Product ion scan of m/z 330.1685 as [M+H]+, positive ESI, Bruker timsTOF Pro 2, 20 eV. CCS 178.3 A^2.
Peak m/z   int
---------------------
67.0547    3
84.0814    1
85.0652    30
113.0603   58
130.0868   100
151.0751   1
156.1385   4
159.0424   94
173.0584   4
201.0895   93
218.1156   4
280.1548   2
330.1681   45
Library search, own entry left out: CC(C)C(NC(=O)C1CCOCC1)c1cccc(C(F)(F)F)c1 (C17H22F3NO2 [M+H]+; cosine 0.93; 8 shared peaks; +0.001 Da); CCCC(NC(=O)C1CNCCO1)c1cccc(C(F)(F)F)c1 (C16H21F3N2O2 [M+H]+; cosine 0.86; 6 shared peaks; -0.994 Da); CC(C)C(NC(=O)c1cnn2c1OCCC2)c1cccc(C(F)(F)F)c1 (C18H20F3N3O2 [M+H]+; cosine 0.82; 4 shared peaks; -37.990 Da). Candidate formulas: C14H23F4NO3 (-0.6 ppm), C17H22F3NO2 (+2.9 ppm), C11H24FN3O7 (+4.2 ppm), C14H26F3NO2S (-7.3 ppm), C10H19F4N7O (+7.6 ppm); 37 CHNOPSFCl formulas within 10 ppm. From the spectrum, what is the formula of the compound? C17H22F3NO2. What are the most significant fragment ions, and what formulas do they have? 201.0895 C11H12F3+, 159.0424 C8H6F3+, 130.0868 C6H12NO2+, 113.0603 C6H9O2+, 85.0652 C5H9O+. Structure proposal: CCCC(NC(=O)C1CCOCC1)c1cccc(C(F)(F)F)c1. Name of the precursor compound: N-{1-[3-(trifluoromethyl)phenyl]butyl}oxane-4-carboxamide.
